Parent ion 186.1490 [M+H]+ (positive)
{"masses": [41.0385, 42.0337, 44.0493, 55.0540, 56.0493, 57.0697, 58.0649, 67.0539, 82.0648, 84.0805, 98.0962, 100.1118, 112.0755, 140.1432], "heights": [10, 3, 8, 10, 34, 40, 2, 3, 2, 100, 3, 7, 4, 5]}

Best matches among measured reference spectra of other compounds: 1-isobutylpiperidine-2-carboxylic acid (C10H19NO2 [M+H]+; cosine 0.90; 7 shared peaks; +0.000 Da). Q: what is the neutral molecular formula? C10H19NO2. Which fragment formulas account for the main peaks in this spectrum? 84.0805 C5H10N+, 57.0697 C4H9+, 56.0493 C3H6N+, 55.0540 C4H7+, 41.0385 C3H5+. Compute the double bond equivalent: 2. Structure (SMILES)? CC(C)CN1CCCC(C(=O)O)C1. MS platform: Orbitrap ID-X. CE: 60% (normalized).
